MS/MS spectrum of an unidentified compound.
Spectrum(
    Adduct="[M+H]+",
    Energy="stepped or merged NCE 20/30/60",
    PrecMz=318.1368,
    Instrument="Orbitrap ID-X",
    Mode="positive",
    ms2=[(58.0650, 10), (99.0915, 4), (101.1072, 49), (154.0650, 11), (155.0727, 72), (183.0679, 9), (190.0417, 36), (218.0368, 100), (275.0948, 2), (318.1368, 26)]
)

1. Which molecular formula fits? C17H20ClN3O
2. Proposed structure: CN1CCN(C(=O)Cc2cccn2-c2cccc(Cl)c2)CC1
3. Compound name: 2-[1-(3-CHLOROPHENYL)-1H-PYRROL-2-YL]-1-(4-METHYLPIPERAZIN-1-YL)ETHAN-1-ONE
